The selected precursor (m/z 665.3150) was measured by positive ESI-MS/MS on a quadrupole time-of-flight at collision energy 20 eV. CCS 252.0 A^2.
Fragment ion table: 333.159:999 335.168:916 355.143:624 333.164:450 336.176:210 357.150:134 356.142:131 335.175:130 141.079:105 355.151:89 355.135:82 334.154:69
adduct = [2M+H]+
formula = C21H20N2O2
fragments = 333.159 C21H21N2O2+
rdbe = 13
smiles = CN(C)C(=O)c1ccc(CNC(=O)c2cccc3ccccc23)cc1
